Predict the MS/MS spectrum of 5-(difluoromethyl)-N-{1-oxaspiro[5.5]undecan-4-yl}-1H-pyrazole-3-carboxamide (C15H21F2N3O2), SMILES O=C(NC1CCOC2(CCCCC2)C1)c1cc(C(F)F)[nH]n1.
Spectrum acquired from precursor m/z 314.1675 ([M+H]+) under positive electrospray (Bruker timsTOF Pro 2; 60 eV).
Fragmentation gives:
- MAJOR (over 30%): 97.009 145.021 [C5H3F2N2O+]
- MODERATE (5 to 30%): 69.014 77.039 79.055 91.055 93.071 125.015
CCS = 173.4
